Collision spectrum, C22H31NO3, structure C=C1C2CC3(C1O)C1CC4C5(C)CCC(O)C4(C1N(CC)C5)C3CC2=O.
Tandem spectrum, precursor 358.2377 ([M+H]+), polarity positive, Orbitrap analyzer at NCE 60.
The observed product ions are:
340.227: 100
58.065: 16
56.049: 13
98.096: 10
105.070: 8
171.117: 6
169.101: 6
143.086: 5
145.101: 5
358.236: 5
157.101: 5
131.086: 4
91.054: 4
119.085: 4
129.070: 4
93.070: 4
147.117: 3
185.133: 3
81.070: 3
110.096: 3
